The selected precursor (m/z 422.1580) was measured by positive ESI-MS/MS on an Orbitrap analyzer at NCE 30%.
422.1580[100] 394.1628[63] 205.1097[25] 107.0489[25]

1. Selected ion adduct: [M+Na]+
2. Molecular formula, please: C22H25NO6
3. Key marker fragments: 107.0489 = hydroxybenzyl
4. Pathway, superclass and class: Alkaloids; Tyrosine alkaloids; Phenethylisoquinoline alkaloids
5. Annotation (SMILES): COc1cc2c(c(OC)c1OC)-c1ccc(OC)c(=O)cc1C(NC(C)=O)CC2
6. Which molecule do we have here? colchicine
7. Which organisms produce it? Colchicum autumnale, Colchicum speciosum and 34 more
